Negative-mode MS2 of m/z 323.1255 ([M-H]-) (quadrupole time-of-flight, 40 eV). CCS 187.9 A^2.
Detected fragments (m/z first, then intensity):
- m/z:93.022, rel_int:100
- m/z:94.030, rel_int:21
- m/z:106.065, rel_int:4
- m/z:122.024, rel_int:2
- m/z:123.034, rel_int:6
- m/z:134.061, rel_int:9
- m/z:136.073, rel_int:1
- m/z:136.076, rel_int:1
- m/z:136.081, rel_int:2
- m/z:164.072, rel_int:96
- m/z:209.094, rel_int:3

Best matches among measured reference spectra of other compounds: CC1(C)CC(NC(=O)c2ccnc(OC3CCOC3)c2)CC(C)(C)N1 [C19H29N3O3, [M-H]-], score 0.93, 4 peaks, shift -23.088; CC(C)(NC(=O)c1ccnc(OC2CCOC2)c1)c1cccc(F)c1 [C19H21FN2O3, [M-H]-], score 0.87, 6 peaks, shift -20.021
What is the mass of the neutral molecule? 324.1321
Which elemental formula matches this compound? C15H20N2O6
Peak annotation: 164.072 C9H10NO2-, 134.061 C8H8NO-, 123.034 C6H5NO2-, 94.030 C5H4NO-, 93.022 C5H3NO-
The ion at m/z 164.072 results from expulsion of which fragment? C6H9NO4
Please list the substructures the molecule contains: carboxylic acid, amide, methoxy, pyridine
SMILES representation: COCCC(NC(=O)c1ccnc(OC2CCOC2)c1)C(=O)O
